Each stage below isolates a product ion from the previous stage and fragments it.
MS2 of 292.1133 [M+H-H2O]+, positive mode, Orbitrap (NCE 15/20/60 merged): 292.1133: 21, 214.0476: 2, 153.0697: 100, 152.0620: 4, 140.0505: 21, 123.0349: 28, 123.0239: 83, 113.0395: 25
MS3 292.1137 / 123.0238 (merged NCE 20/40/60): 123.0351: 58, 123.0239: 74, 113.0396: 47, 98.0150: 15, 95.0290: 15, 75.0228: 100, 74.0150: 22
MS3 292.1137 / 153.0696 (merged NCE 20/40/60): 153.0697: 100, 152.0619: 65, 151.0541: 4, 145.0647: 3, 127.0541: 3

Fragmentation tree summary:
C19H15FNO+, minus C12H11N gives C7H4FO+
C19H15FNO+, minus C7H6FNO gives C12H9+
Formula	C19H16FNO2
Smiles	O=C(NCC(O)c1cccc2ccccc12)c1cccc(F)c1
